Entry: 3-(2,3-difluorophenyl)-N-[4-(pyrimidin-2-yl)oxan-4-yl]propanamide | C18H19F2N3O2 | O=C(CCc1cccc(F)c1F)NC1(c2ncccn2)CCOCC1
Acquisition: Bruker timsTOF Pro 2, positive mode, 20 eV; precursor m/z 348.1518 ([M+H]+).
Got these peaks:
133.0767 (0.38); 163.0871 (1.00); 180.1136 (0.08); 186.0732 (0.05); 348.1526 (0.49)
